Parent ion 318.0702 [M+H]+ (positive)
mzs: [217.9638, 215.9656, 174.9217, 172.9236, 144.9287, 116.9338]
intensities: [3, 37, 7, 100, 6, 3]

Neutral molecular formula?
C13H20BrNO3
Name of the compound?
5-bromo-N-(2-methoxyethyl)-N-(pentan-3-yl)furan-3-carboxamide
Annotated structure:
CCC(CC)N(CCOC)C(=O)c1coc(Br)c1
Which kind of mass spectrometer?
Bruker timsTOF Pro 2
Which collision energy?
40 eV
CCS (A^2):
162.5
